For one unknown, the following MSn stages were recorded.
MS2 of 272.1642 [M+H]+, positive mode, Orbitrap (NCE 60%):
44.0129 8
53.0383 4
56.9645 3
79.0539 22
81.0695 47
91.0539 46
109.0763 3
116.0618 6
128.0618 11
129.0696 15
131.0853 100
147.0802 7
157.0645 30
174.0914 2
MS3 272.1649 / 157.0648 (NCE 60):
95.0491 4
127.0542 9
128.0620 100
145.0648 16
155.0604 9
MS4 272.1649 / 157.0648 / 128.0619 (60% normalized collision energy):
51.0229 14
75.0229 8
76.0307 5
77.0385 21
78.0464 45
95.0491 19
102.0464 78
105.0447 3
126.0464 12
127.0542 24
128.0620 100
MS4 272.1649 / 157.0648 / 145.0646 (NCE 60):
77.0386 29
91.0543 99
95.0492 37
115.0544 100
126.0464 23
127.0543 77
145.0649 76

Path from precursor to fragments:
C17H22NO2+, minus C6H13NO gives C11H9O+, minus CHO gives C10H8+
C17H22NO2+, minus C6H13NO gives C11H9O+, minus C gives C10H9O+
formula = C17H21NO2
smiles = O=C(NC1CCC(O)CC1)c1ccc2c(c1)CCC=C2
